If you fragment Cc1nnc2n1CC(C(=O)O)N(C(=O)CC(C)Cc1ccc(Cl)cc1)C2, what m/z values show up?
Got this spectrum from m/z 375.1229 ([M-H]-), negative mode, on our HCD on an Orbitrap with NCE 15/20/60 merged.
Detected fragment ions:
41.0028, 20 "C2HO-"
84.0450, 24 "C4H6NO-"
95.0484, 11 "C4H5N3-"
96.0562, 3 "C4H6N3-"
110.0719, 2 "C5H8N3-"
135.0671, 4 "C6H7N4-"
137.0828, 43 "C6H9N4-"
181.0726, 5 "C7H9N4O2-"
236.0842, 62 "C13H15ClNO-"
331.1327, 100 "C17H20ClN4O-"
375.1228, 22 "C18H20ClN4O3-"
